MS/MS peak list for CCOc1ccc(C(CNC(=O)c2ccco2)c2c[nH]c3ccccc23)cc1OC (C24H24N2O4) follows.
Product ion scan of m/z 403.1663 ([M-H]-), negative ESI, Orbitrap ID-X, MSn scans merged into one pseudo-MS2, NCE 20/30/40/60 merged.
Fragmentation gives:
	41.9981 (43) <CNO->
	110.0239 (33) <C5H4NO2->
	206.0601 (34)
	207.0680 (54)
	235.0627 (78) <C15H9NO2->
	236.0706 (16) <C15H10NO2->
	250.0861 (100) <C16H12NO2->
	403.1642 (36) <C24H23N2O4->
